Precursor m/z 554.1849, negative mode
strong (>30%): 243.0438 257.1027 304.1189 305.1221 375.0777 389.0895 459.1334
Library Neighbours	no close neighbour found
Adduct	[M+Cl]-
Formula	C27H30ClN7O2
Precursor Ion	C27H30Cl2N7O2-
Smiles	C=CC(=O)Nc1cc(Nc2ncc(Cl)c(-c3c[nH]c4ccccc34)n2)c(OC)cc1N(C)CCN(C)C
Name	Mutant EGFR inhibitor
Instrument	Orbitrap ID-X
Collision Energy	NCE 60%
